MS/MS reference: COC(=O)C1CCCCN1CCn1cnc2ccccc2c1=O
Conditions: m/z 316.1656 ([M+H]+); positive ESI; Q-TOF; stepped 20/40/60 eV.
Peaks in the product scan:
(173.072,100)
(129.045,28)
(316.166,19)
(170.118,8)
(102.034,8)
(256.146,3)
CCS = 169.7
